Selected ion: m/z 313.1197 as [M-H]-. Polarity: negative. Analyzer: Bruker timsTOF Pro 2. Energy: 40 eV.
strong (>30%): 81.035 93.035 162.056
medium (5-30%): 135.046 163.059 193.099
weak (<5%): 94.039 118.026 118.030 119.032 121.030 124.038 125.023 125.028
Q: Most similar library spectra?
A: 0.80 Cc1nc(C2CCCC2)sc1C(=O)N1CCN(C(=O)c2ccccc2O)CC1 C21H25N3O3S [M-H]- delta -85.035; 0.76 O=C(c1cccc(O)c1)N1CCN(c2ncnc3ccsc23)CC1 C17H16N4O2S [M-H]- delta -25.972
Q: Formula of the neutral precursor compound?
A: C17H18N2O4
Q: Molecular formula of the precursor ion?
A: C17H17N2O4-
Q: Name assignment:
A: 2-[4-(3-methylfuran-2-carbonyl)piperazine-1-carbonyl]phenol
Q: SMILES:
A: Cc1ccoc1C(=O)N1CCN(C(=O)c2ccccc2O)CC1
